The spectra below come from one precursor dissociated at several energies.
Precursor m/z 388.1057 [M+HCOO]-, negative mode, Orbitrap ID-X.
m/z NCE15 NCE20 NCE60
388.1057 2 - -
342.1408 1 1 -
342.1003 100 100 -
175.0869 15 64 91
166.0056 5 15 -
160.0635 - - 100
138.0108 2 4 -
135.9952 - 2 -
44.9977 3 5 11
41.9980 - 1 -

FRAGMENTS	342.1003 C18H17ClN3O2-, 175.0869 C10H11N2O-
FORMULA	C18H18ClN3O2
SMILES	CN1C(=O)CCc2cc(NC(=O)NCc3ccc(Cl)cc3)ccc21
